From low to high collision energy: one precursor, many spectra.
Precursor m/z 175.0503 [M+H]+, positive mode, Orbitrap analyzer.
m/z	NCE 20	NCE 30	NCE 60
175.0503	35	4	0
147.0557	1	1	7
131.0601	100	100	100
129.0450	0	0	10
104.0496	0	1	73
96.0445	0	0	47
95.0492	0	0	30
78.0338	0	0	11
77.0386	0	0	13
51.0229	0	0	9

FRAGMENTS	131.0601 C8H7N2+
FORMULA	C9H6N2O2
SMILES	O=C(O)c1ccc2ccncc2n1
NAME	1,7-NAPHTHYRIDINE-2-CARBOXYLIC ACID
